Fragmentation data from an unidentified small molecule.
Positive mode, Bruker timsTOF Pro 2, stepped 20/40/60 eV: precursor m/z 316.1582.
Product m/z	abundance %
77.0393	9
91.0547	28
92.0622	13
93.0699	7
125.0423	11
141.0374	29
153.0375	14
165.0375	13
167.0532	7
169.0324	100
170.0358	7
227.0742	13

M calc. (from [M+H]+): 316.1582 - 1.0073 = 315.1509 Da
Within 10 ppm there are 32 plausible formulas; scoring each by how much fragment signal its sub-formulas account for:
C13H19F2N5O2 +0.8 ppm, 64%
C15H25NO4S +1.6 ppm, 94%
C13H22FN5OS -6.3 ppm, 49%
C19H17N5 +8.0 ppm, 24%
C15H26ClN3S -8.5 ppm, 26%
Preferred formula C15H25NO4S -- +1.6 ppm, RDBE 4, strongest fragment support.
Fragments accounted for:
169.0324 C8H9O2S+, loss of C7H17NO2
165.0375 C9H9OS+, loss of C6H17NO3
153.0375 C8H9OS+, loss of C7H17NO3
141.0374 C7H9OS+, loss of C8H17NO3
91.0547 C7H7+, loss of C8H19NO4S
Which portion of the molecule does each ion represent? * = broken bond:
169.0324 *c1cc(C)c(C)cc1S(*)(=O)=O
The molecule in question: N-(1-hydroxybutan-2-yl)-4,5-dimethyl-2-propoxybenzene-1-sulfonamide (C15H25NO4S), SMILES CCCOc1cc(C)c(C)cc1S(=O)(=O)NC(CC)CO.
